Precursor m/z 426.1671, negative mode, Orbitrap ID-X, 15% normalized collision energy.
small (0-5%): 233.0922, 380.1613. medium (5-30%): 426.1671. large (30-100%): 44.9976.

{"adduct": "[M+HCOO]-", "candidate_formulas": "C21H23N3O4 (+0.1 ppm), C14H28F4NO4P (-0.8 ppm), C16H23F4N3O3 (+3.5 ppm), C16H32ClN3OS2 (+3.6 ppm); 41 CHNOPSFCl formulas within 5 ppm", "formula": "C21H23N3O4", "fragments": "44.9976 CHO2-", "smiles": "O=C(NCCc1ccccc1)NCC1CC(=O)N(c2ccc3c(c2)OCO3)C1"}
